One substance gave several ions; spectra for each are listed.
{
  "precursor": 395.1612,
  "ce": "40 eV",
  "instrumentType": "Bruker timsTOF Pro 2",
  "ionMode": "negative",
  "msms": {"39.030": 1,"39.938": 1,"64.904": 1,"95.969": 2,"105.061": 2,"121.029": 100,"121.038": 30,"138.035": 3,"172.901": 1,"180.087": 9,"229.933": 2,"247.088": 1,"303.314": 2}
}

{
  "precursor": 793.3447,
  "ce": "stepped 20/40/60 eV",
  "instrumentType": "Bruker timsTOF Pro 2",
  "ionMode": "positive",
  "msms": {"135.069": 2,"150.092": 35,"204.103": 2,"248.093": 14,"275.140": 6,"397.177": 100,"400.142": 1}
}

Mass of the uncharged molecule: 396.1685 from 395.1612 as [M-H]-, 396.1687 from 793.3447 as [2M+H]+.
FORMULA: C22H24N2O5
FRAGMENTS: from the [M-H]- precursor, 121.029 C7H5O2-
SMILES: COc1ccc(C)cc1N1CC(C(=O)N2CCOc3cc(O)ccc3C2)CC1=O
